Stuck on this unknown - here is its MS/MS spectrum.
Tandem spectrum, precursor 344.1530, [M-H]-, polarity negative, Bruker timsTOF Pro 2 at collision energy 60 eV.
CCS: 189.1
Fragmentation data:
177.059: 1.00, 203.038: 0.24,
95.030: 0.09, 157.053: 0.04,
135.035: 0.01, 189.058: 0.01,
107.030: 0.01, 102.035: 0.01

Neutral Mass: 345.1601
Precursor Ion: C17H19FN5O2-
Fragments: 203.038 C9H4FN4O-; 177.059 C8H6FN4-; 95.030 C6H4F-
Formula: C17H20FN5O2
Rdbe: 10
Groups: amide; benzene ring; piperidine; aryl fluoride
Smiles: CCC(=O)N1CCCC(C(=O)Nc2nc(-c3ccccc3F)n[nH]2)C1
